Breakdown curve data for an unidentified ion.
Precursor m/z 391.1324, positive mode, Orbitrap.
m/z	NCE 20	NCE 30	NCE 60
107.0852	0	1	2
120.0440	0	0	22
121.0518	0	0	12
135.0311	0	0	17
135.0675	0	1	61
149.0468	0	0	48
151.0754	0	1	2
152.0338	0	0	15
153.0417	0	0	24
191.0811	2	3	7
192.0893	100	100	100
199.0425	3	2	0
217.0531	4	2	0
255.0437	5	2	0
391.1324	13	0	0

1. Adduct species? [M+H]+
2. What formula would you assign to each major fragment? 192.0893 C10H12N2O2+; 149.0468 C8H7NO2+; 135.0675 C8H9NO+; 135.0311 C7H5NO2+; 121.0518 C7H7NO+; 120.0440 C7H6NO+
3. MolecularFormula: C19H22N2O5S
4. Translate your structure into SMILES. COc1cc(C)c(C)cc1S(=O)(=O)Nc1ccc2c(c1)C(=O)N(C)CCO2
